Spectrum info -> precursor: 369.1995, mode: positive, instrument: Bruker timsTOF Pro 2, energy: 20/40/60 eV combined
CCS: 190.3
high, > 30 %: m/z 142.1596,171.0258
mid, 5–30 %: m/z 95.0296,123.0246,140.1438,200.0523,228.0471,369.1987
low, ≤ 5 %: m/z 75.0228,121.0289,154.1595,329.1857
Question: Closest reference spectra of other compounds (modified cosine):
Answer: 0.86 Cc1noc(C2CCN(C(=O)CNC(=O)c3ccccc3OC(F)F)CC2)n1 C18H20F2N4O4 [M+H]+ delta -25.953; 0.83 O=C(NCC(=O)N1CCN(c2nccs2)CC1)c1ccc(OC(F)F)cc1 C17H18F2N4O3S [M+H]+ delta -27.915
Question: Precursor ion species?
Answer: [M+H]+
Question: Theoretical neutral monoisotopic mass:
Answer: 368.1911
Question: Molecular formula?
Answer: C19H26F2N2O3
Question: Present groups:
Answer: amide; benzene ring; piperidine
Question: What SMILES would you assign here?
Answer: CC(C)(C)C1CCN(C(=O)CNC(=O)c2ccccc2OC(F)F)CC1
